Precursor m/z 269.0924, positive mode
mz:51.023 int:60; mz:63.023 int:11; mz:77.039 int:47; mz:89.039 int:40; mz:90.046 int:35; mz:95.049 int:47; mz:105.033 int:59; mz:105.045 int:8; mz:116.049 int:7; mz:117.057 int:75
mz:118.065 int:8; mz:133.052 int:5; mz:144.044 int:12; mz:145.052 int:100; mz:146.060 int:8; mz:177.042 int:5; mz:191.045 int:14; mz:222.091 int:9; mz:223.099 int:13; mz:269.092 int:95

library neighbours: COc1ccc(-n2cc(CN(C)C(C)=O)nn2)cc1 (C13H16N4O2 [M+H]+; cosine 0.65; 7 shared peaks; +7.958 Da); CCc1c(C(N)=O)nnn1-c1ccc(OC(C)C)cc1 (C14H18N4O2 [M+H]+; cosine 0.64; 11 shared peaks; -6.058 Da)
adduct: [M+H]+
formula: C15H12N2O3
fragments: 145.052 C9H7NO+, 117.057 C8H7N+, 105.033 C7H5O+
diagnostic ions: 105.033 = benzoyl, 77.039 = phenyl
groups: ketone; aniline nitrogen; nitro; benzene ring
smiles: c1c(NC=CC(=O)c2ccccc2)cccc1[N+](=O)[O-]
instrument: Orbitrap ID-X, MSn scans merged into one pseudo-MS2
collision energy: stepped or merged NCE 20/40/45/60
